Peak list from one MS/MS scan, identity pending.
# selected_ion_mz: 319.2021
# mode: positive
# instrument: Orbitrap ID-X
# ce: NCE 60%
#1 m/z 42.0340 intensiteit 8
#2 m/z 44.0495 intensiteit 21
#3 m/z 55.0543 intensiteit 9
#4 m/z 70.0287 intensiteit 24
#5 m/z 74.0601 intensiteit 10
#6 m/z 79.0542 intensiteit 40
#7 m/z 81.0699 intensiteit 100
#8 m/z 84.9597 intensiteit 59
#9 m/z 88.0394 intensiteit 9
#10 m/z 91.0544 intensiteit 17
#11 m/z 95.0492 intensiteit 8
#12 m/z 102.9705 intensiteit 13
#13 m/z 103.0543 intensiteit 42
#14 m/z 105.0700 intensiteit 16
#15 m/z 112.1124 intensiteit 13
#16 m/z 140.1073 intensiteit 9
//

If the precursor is [M+H]+, then M = 319.2021 - 1.0073 = 318.1948 Da.
Formula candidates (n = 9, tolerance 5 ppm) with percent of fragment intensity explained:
C11H26N8OS -0.6 ppm, 69%
C18H26N2O3 +1.5 ppm, 82%
C15H27FN2O4 -2.1 ppm, 63%
C13H27ClN6O +4.2 ppm, 61%
C12H27N6O2P +4.8 ppm, 71%
Chosen: C18H26N2O3. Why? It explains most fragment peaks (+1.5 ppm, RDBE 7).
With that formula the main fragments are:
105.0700 C8H9+, loss of C10H18N2O3
103.0543 C8H7+, loss of C10H20N2O3
91.0544 C7H7+, loss of C11H20N2O3; benzyl/tropylium
81.0699 C6H9+, loss of C12H18N2O3
79.0542 C6H7+, loss of C12H20N2O3
70.0287 C3H4NO+, loss of C15H23NO2
44.0495 C2H6N+, loss of C16H21NO3
Pieces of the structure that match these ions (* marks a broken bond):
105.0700 *CC(*)c1ccccc1
103.0543 *CC(*)c1ccccc1
91.0544 *C(*)c1ccccc1
81.0699 *CC1(C*)CCC1
The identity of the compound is COCC(NC(=O)N1CCOCC2(CCC2)C1)c1ccccc1, formula C18H26N2O3.
